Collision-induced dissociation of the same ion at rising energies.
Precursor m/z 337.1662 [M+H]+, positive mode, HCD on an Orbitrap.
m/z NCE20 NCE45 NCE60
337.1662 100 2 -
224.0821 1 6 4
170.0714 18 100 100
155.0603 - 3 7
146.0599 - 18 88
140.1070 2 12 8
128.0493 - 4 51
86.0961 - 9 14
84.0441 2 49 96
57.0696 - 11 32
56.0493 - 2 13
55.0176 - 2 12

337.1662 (C19H21N4O2+) is most intense at low collision energy but is overtaken by 170.0714 (C10H8N3+) at high collision energy.
Question: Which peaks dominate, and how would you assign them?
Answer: 170.0714 C10H8N3+, 140.1070 C8H14NO+, 128.0493 C9H6N+, 86.0961 C5H12N+, 84.0441 C4H6NO+, 57.0696 C4H9+, 56.0493 C3H6N+, 55.0176 C3H3O+
Question: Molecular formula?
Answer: C19H20N4O2
Question: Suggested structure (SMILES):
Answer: CC(C)CN1CC(c2nc(-c3nccc4ccccc34)no2)CC1=O
